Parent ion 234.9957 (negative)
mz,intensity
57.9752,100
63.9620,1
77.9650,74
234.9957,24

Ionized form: [M-H]-. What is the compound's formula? C5H8N4O3S2. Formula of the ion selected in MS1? C5H7N4O3S2-. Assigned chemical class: Azoles / Thiadiazoles. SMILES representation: CC(=O)N=c1sc(S(N)(=O)=O)nn1C. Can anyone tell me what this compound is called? methazolamide. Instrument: Orbitrap ID-X. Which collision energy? stepped or merged NCE 20/30/60.
